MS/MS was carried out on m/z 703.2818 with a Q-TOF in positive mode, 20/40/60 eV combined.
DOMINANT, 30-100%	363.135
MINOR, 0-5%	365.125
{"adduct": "[2M+Na]+", "formula": "C16H24N2O4S", "fragments": "363.135 C16H24N2NaO4S+", "rdbe": "6"}
